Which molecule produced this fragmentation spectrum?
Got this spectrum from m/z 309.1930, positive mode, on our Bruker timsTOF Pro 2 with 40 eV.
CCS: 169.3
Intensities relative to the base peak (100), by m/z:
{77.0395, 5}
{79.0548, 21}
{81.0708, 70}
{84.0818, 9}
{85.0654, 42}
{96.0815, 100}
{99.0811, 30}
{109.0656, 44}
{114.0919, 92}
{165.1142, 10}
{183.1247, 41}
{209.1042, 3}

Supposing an [M+H]+ ion, M works out to 309.1930 - 1.0073 = 308.1857 Da.
Q: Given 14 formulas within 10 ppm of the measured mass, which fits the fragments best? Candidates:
C15H24N4O3 +2.9 ppm, 100%
C9H25N8O2P +6.2 ppm, 96%
C10H22F2N8O -8.9 ppm, 99%
Tied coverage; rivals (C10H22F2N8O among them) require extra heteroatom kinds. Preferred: C15H24N4O3, +2.9 ppm, RDBE 6.
Diagnostic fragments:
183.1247 C8H15N4O+, loss of C7H10O2
114.0919 C6H12NO+, loss of C9H13N3O2
109.0656 C7H9O+, loss of C8H16N4O2
99.0811 C6H11O+, loss of C9H14N4O2
96.0815 C6H10N+, loss of C9H15N3O3
85.0654 C5H9O+, loss of C10H16N4O2
81.0708 C6H9+, loss of C9H16N4O3
Fragment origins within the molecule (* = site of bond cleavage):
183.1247 *N1CCCC(O)(Cn2ccnn2)C1
114.0919 *CC1(O)CCCN(*)C1
109.0656 *C(=O)C1(*)CCCCC1
99.0811 *C1(O)CCCCC1
The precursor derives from 1-(1-hydroxycyclohexanecarbonyl)-3-[(1H-1,2,3-triazol-1-yl)methyl]piperidin-3-ol (C15H24N4O3), SMILES O=C(N1CCCC(O)(Cn2ccnn2)C1)C1(O)CCCCC1.
